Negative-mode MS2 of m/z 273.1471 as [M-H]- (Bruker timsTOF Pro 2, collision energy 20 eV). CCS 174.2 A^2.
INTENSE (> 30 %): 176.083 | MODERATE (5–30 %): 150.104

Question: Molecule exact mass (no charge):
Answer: 274.1542
Question: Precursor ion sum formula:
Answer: C13H17N6O-
Question: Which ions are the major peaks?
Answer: 176.083 C9H10N3O-, 150.104 C8H12N3-
Question: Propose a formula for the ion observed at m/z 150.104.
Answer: C8H12N3-
Question: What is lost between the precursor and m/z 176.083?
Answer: C4H7N3
Question: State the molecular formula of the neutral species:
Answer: C13H18N6O
Question: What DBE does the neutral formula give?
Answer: 8
Question: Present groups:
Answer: urea, pyrazole
Question: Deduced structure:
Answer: Cn1ccc(NC(=O)Nc2cc(C3CCCC3)[nH]n2)n1
